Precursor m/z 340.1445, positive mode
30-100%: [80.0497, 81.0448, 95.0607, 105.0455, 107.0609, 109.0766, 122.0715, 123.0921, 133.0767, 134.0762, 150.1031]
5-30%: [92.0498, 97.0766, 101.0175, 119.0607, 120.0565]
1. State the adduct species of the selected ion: [M+H]+
2. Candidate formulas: C9H16F3N9O2 (-2.0 ppm), C14H21N5O3S (+2.1 ppm), C17H17F4N3 (+4.0 ppm), C17H23FNO3P (-8.1 ppm); 51 CHNOPSFCl formulas within 10 ppm
3. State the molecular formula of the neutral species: C14H21N5O3S
4. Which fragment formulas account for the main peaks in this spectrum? 150.1031 C8H12N3+, 122.0715 C6H8N3+, 109.0766 C6H9N2+, 107.0609 C6H7N2+, 105.0455 C6H5N2+, 95.0607 C5H7N2+, 81.0448 C4H5N2+, 80.0497 C5H6N+
5. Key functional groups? sulfonamide, imidazole, pyrazole
6. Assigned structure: CCn1cc(C2OCCC2NS(=O)(=O)c2cn(C)c(C)n2)cn1
7. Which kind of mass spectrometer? Bruker timsTOF Pro 2
8. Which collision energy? 60 eV
9. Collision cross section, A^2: 176.9
